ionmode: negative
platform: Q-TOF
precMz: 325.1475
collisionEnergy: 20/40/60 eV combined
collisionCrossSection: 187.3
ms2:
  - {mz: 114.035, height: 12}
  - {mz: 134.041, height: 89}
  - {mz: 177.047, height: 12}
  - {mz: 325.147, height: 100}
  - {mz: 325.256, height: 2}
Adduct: [M-H]-
Formula: C18H19FN4O
Fragments: 177.047 C9H6FN2O-, 134.041 C8H5FN-, 114.035 C8H4N-
Rdbe: 11
Smiles: CCn1ncc2c1CCCC2NC(=O)c1cc2cc(F)ccc2[nH]1
